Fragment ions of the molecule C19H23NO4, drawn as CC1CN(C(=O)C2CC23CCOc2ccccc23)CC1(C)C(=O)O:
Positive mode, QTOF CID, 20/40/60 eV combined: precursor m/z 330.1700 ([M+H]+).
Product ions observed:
# strong [over 30%]
141.070 [C11H9+], 144.057 [C10H8O+], 187.076 [C12H11O2+], 330.170 [C19H24NO4+]
# medium [5 to 30%]
98.097 [C6H12N+], 115.055 [C9H7+], 131.086 [C10H11+], 144.103 [C7H14NO2+], 159.081 [C11H11O+], 169.065 [C12H9O+]
